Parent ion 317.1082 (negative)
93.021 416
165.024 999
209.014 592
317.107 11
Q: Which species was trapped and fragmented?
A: [M-H]-
Q: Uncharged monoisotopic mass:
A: 318.1150
Q: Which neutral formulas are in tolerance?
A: C11H21ClF2N2O4 (-1.0 ppm), C15H18N4O2S (+1.4 ppm), C12H19FN4O3S (-2.2 ppm), C14H22O6S (+5.6 ppm), C8H23N4O5PS (+8.8 ppm); 58 CHNOPSFCl formulas within 10 ppm
Q: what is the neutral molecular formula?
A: C15H18N4O2S
Q: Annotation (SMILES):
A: C#CCC(OC(=O)c1sc(-c2nnc[nH]2)nc1C)C(C)(C)C
Q: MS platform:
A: Bruker timsTOF Pro 2
Q: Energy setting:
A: 40 eV
Q: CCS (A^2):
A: 183.9
